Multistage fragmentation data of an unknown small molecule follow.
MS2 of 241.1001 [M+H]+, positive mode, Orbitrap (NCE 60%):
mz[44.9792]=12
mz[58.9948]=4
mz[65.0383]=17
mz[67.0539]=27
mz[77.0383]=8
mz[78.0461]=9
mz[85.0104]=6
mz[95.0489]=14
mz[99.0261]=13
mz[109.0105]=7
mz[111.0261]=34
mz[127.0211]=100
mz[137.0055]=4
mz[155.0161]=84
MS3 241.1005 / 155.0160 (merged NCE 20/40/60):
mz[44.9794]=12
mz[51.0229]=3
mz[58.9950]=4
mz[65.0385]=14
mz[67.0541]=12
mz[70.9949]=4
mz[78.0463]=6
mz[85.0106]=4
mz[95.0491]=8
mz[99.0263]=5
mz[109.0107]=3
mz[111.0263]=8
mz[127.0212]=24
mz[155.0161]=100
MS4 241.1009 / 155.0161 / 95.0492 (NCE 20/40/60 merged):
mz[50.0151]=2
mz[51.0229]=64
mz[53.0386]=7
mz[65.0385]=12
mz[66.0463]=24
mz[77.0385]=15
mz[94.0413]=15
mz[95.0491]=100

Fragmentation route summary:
C11H17N2O2S+, minus C4H10N2 gives C7H7O2S+, minus COS gives C6H7O+
formula	C11H16N2O2S
smiles	Cc1cc(C(=O)O)sc1CN1CCNCC1
